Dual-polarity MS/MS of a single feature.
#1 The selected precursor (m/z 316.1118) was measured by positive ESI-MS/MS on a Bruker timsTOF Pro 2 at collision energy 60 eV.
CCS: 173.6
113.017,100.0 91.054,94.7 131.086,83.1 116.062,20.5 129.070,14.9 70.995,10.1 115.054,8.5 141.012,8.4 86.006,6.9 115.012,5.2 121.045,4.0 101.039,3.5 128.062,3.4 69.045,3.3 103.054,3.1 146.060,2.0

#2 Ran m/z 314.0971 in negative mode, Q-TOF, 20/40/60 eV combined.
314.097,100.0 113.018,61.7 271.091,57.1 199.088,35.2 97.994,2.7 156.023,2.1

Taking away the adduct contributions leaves 315.1045 from 316.1118 as [M+H]+, 315.1044 from 314.0971 as [M-H]-.
formula	C16H17N3O2S
fragments	from the [M+H]+ precursor, 131.086 C10H11+; 129.070 C10H9+; 116.062 C9H8+; 113.017 C4H5N2S+; 91.054 C7H7+
smiles	NC(=O)Cc1csc(NC(=O)C2CCCc3ccccc32)n1
name	N-[4-(carbamoylmethyl)-1,3-thiazol-2-yl]-1,2,3,4-tetrahydronaphthalene-1-carboxamide
